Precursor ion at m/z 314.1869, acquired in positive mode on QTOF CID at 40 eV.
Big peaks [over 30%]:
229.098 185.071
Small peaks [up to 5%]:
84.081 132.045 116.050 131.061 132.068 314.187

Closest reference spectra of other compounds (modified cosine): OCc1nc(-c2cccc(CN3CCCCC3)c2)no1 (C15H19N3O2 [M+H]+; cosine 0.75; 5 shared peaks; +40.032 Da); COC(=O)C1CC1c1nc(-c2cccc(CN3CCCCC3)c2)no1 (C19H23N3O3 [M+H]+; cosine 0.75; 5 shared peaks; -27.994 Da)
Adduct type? [M+H]+
Possible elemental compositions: C18H23N3O2 (+1.9 ppm), C16H28NO3P (-3.4 ppm), C10H27N5O4S (+4.0 ppm), C16H22F3N3 (+9.7 ppm); 26 CHNOPSFCl formulas within 10 ppm
From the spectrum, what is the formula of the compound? C18H23N3O2
Compound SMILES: n1oc(C2CC(O)C2)nc1-c1cccc(CN2CCCCC2)c1
